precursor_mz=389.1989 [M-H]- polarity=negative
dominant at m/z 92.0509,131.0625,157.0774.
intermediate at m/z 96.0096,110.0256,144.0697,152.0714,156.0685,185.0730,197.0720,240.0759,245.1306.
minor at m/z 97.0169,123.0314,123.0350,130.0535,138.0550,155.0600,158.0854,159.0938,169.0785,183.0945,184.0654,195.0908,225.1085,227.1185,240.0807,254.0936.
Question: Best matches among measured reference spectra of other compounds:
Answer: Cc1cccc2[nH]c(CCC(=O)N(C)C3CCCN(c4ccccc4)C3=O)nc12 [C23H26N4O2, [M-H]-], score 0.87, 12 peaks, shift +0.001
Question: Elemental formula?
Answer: C23H26N4O2
Question: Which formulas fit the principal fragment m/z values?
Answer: 185.0730 C11H9N2O-, 157.0774 C10H9N2-, 131.0625 C8H7N2-, 110.0256 C5H4NO2-, 92.0509 C6H6N-
Question: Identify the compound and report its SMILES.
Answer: c1(CCC(=O)N(CC)C2CCN(c3ccccc3)C2=O)nc2c(C)cccc2[nH]1
Question: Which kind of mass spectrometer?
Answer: Bruker timsTOF Pro 2
Question: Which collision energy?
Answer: 60 eV
Question: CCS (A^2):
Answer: 193.5
